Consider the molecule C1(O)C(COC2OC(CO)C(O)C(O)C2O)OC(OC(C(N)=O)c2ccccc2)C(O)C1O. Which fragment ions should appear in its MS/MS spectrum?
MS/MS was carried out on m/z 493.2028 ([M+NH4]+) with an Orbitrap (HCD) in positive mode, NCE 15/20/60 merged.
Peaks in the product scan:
79.054;3% [C6H7+] / 85.028;8% [C4H5O2+] / 97.028;3% [C5H5O2+] / 106.065;60% [C7H8N+] / 134.060;48% [C8H8NO+] / 145.050;4% [C6H9O4+] / 152.071;100% [C8H10NO2+] / 314.125;8% [C14H20NO7+]
